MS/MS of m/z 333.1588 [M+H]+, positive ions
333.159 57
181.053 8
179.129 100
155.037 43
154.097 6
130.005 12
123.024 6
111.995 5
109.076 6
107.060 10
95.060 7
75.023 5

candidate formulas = C11H26F2N4OS2 (-0.3 ppm), C16H21ClN6 (-0.3 ppm), C11H26FN2O6P (+0.8 ppm), C14H17FN8O (+1.8 ppm); 25 CHNOPSFCl formulas within 5 ppm
formula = C16H21ClN6
fragments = 181.053 C9H10ClN2+; 179.129 C9H15N4+; 155.037 C7H8ClN2+; 111.995 C5H3ClN+; 107.060 C6H7N2+; 95.060 C5H7N2+
smiles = Cc1cc(N(C)C)nc(N2CCN(c3ccc(Cl)cn3)CC2)n1
instrument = Orbitrap ID-X, MSn scans merged into one pseudo-MS2
collision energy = stepped or merged NCE 20/40/45/60
